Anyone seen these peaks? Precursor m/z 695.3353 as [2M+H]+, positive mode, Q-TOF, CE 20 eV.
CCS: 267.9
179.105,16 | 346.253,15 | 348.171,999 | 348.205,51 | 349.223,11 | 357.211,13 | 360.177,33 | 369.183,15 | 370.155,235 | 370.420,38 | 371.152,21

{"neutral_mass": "347.1634", "formula": "C21H21N3O2"}
